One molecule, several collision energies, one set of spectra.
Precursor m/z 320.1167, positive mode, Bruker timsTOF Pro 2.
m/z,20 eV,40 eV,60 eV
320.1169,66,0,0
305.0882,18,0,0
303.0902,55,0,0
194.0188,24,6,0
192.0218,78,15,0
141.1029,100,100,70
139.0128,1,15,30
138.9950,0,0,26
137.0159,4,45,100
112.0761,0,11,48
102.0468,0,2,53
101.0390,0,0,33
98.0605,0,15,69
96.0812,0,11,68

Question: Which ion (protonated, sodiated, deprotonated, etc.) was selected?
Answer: [M+H]+
Question: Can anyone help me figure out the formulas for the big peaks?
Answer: 303.0902 C16H16ClN2O2+, 192.0218 C10H7ClNO+, 141.1029 C7H13N2O+, 112.0761 C6H10NO+, 98.0605 C5H8NO+, 96.0812 C6H10N+
Question: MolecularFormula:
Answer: C16H18ClN3O2
Question: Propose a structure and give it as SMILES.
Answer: N1(Cc2ncc(-c3ccc(Cl)cc3)o2)CCC(C(N)=O)CC1
